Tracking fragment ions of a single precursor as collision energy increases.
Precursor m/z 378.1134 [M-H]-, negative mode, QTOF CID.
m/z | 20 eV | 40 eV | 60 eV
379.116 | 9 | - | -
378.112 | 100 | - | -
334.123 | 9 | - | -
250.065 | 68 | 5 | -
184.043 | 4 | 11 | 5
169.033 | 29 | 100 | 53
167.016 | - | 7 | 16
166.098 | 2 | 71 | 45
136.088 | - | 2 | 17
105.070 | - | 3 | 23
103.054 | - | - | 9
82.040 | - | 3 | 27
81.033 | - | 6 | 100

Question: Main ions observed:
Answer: 250.065 C11H12N3O2S-, 184.043 C8H10NO2S-, 169.033 C8H9O2S-, 167.016 C8H7O2S-, 166.098 C8H12N3O-, 136.088 C7H10N3-, 105.070 C8H9-, 82.040 C3H4N3-
Question: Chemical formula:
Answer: C17H21N3O5S
Question: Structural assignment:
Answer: CCc1ccc(S(=O)(=O)Nc2ccn(C3CCOCC3)n2)cc1C(=O)O
